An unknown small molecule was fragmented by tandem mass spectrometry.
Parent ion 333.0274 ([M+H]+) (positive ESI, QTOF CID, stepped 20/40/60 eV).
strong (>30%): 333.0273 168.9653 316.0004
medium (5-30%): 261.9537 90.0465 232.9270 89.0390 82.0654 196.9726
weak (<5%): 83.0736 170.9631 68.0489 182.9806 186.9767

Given [M+H]+, one obtains M = 333.0274 - 1.0073 = 332.0201 Da.
Elemental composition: C12H17BrN2O2S, +2.1 ppm, RDBE 5.
Peak-by-peak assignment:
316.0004 C12H15BrNO2S+, loss of ammonia (H3N)
261.9537 C8H9BrNO2S+, loss of C4H9N
232.9270 C7H6BrO2S+, loss of C5H12N2
168.9653 C7H6Br+, loss of C5H12N2O2S
90.0465 C7H6+, loss of C5H12BrN2O2S
89.0390 C7H5+, loss of C5H13BrN2O2S
82.0654 C5H8N+, loss of C7H10BrNO2S
Possible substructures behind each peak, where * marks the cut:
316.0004 *CC1CCN(S(=O)(=O)c2cc(Br)ccc2C)C1
232.9270 *S(=O)(=O)c1cc(Br)ccc1C
168.9653 *c1cc(Br)ccc1C
90.0465 *c1ccc(C)c(*)c1
Assigned: 1-[1-(5-bromo-2-methylbenzenesulfonyl)pyrrolidin-3-yl]methanamine / C12H17BrN2O2S / Cc1ccc(Br)cc1S(=O)(=O)N1CCC(CN)C1
